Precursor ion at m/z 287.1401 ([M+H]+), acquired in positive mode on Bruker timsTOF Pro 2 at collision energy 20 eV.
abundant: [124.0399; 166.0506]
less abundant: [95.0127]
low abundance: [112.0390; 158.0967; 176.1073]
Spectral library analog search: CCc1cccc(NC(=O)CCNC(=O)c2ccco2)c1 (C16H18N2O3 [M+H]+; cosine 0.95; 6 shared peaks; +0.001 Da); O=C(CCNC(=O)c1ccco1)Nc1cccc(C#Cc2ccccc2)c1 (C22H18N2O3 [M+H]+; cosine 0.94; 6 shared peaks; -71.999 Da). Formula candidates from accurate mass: C13H19FN2O4 (-0.2 ppm), C16H18N2O3 (+3.8 ppm), C8H22N4O5S (+6.1 ppm), C11H18F4N2O2 (+8.3 ppm), C16H21ClF2 (+9.9 ppm); 31 CHNOPSFCl formulas within 10 ppm. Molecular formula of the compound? C16H18N2O3. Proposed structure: Cc1ccc(NC(=O)CCNC(=O)c2ccco2)cc1C.
